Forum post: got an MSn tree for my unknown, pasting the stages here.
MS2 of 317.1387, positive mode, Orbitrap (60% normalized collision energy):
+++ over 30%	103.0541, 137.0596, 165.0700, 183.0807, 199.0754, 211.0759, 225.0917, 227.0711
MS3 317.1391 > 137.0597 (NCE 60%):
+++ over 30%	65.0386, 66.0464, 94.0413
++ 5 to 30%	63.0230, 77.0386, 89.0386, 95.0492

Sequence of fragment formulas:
C18H21O5+ -(C10H12O3)-> C8H9O2+
Question: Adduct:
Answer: [M+H]+
Question: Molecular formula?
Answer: C18H20O5
Question: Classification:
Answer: Stilbenes
Question: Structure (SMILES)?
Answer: COc1ccc(C=Cc2cc(OC)c(OC)c(OC)c2)cc1O
Question: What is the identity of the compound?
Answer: Combretastatin A4
